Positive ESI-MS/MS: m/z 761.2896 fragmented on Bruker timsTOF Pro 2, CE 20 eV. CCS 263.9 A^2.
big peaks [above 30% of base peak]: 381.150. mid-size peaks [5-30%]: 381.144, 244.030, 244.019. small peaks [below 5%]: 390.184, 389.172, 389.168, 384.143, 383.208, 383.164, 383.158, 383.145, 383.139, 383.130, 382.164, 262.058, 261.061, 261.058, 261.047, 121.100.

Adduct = [2M+H]+
Neutral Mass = 380.1406
Formula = C18H24N2O5S
Smiles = COc1ccc(S(N)(=O)=O)c(OC)c1C(=O)N1CC2(CCC2)C1C1CC1
